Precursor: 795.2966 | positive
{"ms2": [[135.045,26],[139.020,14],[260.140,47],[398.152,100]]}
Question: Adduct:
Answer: [2M+H]+
Question: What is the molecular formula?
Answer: C21H20FN3O4
Question: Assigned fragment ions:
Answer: 260.140 C14H18N3O2+
Question: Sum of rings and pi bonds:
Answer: 13
Question: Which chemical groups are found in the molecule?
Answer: amide, phenol, methoxy, benzene ring, piperidine, aryl fluoride
Question: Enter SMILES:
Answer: COc1ccccc1-c1nc(C2CCN(C(=O)c3ccc(O)cc3F)CC2)no1
Question: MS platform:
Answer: Bruker timsTOF Pro 2
Question: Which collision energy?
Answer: 20/40/60 eV combined
Question: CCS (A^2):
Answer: 280.8
